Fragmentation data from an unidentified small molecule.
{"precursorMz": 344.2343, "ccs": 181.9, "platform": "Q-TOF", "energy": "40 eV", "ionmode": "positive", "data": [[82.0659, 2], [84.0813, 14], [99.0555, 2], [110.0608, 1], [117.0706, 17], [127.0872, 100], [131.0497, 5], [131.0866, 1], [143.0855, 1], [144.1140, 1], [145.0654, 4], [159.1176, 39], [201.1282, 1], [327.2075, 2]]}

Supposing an [M+H]+ ion, M works out to 344.2343 - 1.0073 = 343.2270 Da.
19 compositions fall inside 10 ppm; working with C20H29N3O2 (+3.0 ppm; RDBE 8).
Identify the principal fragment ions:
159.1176 C12H15+, loss of C8H15N3O2
145.0654 C10H9O+, loss of C10H21N3O
131.0497 C9H7O+, loss of C11H23N3O
127.0872 C6H11N2O+, loss of C14H19NO
117.0706 C9H9+, loss of C11H21N3O2
84.0813 C5H10N+, loss of C15H20N2O2; tetrahydropyridinium (piperidine type)
Substructures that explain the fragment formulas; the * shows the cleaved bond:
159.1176 *C1CCC(C)(C)c2ccccc21
127.0872 *C1CCN(C(N)=O)CC1
117.0706 *c1ccccc1C(*)(C)C
84.0813 *C1CCN(*)CC1
Spectrum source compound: CC1(C)CCC(CC(=O)NC2CCN(C(N)=O)CC2)c2ccccc21, C20H29N3O2.
